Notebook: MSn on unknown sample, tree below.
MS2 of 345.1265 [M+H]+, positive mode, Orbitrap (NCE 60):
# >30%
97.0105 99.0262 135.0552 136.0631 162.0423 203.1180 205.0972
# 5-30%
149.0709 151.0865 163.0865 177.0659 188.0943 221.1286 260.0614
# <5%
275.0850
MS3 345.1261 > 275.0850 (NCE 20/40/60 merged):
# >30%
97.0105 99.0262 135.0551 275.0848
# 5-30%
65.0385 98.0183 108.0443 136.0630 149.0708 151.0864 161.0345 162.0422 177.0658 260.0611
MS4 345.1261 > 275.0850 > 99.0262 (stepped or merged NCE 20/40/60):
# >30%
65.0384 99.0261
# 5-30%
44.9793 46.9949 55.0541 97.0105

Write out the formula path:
C18H21N2O3S+ -(C4H6O)-> C14H15N2O2S+ -(C9H8N2O2)-> C5H7S+
- What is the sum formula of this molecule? C18H20N2O3S
- Proposed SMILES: c1cc2c(cc1NC(=O)Cc1cccs1)N(C)C(=O)C(C)(C)CO2
